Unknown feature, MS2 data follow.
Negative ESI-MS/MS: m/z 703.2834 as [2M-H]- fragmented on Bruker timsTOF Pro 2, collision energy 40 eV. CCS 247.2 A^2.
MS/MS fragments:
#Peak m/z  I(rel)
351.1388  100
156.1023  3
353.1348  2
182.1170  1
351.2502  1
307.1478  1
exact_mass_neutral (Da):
352.1457
Write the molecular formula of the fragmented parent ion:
C34H47N4O8S2-
Candidate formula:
C17H24N2O4S
Calc. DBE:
7
Which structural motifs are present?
carboxylic acid, tertiary amine, sulfonamide, benzene ring
Best-matching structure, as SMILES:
c1cccc(S(=O)(=O)N2CCCN(CC3(CC(=O)O)CC3)CC2)c1
What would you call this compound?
2-(1-{[4-(benzenesulfonyl)-1,4-diazepan-1-yl]methyl}cyclopropyl)acetic acid
